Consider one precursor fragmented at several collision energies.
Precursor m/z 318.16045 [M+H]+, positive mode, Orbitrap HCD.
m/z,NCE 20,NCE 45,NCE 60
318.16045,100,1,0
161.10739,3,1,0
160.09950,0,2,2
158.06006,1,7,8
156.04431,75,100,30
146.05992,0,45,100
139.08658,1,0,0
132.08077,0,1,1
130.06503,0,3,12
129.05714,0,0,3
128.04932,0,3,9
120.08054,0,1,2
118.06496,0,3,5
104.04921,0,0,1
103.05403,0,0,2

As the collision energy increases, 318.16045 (C20H20N3O+) gives way to 146.05992 (C9H8NO+) as the dominant ion.
Suggest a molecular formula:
C20H19N3O
Deduced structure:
O=C(c1cncc2ccccc12)N1CCN(c2ccccc2)CC1
